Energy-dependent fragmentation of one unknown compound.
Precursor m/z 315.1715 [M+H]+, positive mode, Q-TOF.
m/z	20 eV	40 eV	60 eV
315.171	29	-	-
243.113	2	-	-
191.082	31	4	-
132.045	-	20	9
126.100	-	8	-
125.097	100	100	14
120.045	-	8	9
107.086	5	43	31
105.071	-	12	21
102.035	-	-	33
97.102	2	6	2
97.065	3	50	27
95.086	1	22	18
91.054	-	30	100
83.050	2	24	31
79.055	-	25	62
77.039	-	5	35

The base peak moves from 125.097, C8H13O+, at the lowest energy to 91.054, C7H7+, at the highest.
Fragmentation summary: 191.082 C10H11N2O2+; 132.045 C8H6NO+; 125.097 C8H13O+; 107.086 C8H11+; 105.071 C8H9+; 102.035 C7H4N+; 97.065 C6H9O+; 95.086 C7H11+. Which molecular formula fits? C18H22N2O3. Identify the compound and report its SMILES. CN(C(=O)COc1ccccc1C#N)C1C2CCOC2C1(C)C. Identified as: 2-(2-cyanophenoxy)-N-{7,7-dimethyl-2-oxabicyclo[3.2.0]heptan-6-yl}-N-methylacetamide.
